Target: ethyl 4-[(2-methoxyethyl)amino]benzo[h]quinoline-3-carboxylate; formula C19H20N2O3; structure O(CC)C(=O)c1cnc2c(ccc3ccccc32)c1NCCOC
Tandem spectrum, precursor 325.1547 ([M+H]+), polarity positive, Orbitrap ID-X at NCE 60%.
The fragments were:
| m/z | rel. int. | ion |
|---|---|---|
| 59.049 | 10 | C3H7O+ |
| 146.096 | 39 |  |
| 178.065 | 23 | C13H8N+ |
| 179.073 | 12 | C13H9N+ |
| 193.088 | 24 | C14H11N+ |
| 194.096 | 12 | C14H12N+ |
| 195.091 | 30 | C13H11N2+ |
| 206.084 | 26 | C14H10N2+ |
| 207.092 | 87 | C14H11N2+ |
| 219.092 | 100 | C15H11N2+ |
| 220.099 | 20 | C15H12N2+ |
| 221.071 | 34 | C14H9N2O+ |
| 221.107 | 82 | C15H13N2+ |
| 234.079 | 16 | C15H10N2O+ |
| 235.087 | 44 | C15H11N2O+ |
| 247.086 | 91 | C16H11N2O+ |
| 251.082 | 7 | C15H11N2O2+ |
| 253.134 | 40 | C16H17N2O+ |
| 279.113 | 26 | C17H15N2O2+ |
| 297.124 | 15 | C17H17N2O3+ |
